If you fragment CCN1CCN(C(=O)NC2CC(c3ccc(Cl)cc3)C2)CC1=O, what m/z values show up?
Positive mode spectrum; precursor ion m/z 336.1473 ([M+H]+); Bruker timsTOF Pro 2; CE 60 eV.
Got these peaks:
5-30% | 127.055, 72.082
>30% | 129.070, 125.016, 115.055, 130.078, 127.088, 128.063
